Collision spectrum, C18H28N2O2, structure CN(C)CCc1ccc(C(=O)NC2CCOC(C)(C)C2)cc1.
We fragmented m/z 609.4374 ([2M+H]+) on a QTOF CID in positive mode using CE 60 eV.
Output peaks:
major at m/z 305.2234.
moderate at m/z 95.0850	131.0505	193.1341	260.1661.
minor at m/z 109.0657	143.0862.
